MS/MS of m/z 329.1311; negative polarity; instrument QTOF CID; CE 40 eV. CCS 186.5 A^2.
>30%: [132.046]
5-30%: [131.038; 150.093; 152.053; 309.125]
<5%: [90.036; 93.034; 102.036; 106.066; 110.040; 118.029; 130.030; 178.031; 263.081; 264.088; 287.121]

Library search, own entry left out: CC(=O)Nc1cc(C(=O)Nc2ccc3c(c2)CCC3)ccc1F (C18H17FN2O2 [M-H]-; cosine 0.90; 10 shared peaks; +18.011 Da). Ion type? [M-H]-. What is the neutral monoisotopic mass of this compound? 330.1380. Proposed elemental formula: C18H19FN2O3. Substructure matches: amide, benzene ring, aryl fluoride. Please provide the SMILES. CCOCc1cccc(NC(=O)c2ccc(F)c(NC(C)=O)c2)c1.
